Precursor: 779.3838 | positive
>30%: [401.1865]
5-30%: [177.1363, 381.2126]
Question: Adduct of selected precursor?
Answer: [2M+Na]+
Question: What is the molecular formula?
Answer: C20H30N2O3S
Question: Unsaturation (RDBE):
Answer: 7
Question: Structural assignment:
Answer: O=C(CS(=O)(=O)CCCc1ccccc1)N1CCCC2CNCCCC21
Question: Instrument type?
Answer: Bruker timsTOF Pro 2
Question: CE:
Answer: 60 eV
Question: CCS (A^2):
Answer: 279.4
